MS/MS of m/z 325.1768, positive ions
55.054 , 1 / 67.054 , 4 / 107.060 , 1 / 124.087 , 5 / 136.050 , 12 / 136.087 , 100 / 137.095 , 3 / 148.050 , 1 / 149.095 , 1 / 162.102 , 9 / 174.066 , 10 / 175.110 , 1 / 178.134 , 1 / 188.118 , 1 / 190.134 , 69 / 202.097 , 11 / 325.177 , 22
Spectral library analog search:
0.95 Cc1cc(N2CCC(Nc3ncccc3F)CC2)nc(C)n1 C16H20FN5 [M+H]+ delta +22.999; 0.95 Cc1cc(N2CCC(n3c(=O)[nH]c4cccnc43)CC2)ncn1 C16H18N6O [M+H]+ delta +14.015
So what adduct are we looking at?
[M+H]+
Elemental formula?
C17H20N6O
PRECURSOR_FORMULA:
C17H21N6O+
Can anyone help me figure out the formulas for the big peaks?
202.097 C11H12N3O+, 190.134 C11H16N3+, 174.066 C9H8N3O+, 136.087 C7H10N3+, 136.050 C6H6N3O+
Can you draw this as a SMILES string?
CCc1cc(N2CCC(n3c(=O)[nH]c4cccnc43)CC2)ncn1
Identified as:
3-[1-(6-ethylpyrimidin-4-yl)piperidin-4-yl]-1H,2H,3H-imidazo[4,5-b]pyridin-2-one
Instrument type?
Orbitrap ID-X
Which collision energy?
45% (normalized)
